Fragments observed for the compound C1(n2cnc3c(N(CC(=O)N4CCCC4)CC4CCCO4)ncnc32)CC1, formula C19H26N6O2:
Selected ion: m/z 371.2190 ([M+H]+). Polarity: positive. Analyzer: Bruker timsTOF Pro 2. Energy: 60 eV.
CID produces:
strong (>30%): 272.1515 [C14H18N5O+] 228.1250 [C12H14N5+] 214.1097 [C11H12N5+] 202.1094 [C10H12N5+] 190.1094 [C9H12N5+] 188.0938 [C9H10N5+]
medium (5-30%): 216.1247 [C11H14N5+] 213.1016 200.0941 [C10H10N5+] 187.0851 186.0782 [C9H8N5+] 175.0986 174.0820 172.0625 [C8H6N5+] 162.0782 161.0827 [C8H9N4+] 160.0705 159.0676 [C8H7N4+] 150.0780 148.0633
CCS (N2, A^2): 190.5
